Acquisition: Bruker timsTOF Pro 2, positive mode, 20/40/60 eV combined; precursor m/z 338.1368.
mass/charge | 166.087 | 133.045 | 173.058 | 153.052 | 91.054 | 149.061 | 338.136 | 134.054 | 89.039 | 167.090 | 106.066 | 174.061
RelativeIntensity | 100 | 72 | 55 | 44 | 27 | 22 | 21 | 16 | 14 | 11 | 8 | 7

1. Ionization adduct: [M+H]+
2. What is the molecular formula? C18H18F3NO2
3. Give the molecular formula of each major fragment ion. 173.058 C9H8F3+; 166.087 C9H12NO2+; 149.061 C9H9O2+; 91.054 C7H7+; 89.039 C7H5+
4. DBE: 9
5. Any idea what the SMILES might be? COCc1ccc(C(=O)NC(C)c2cccc(C(F)(F)F)c2)cc1
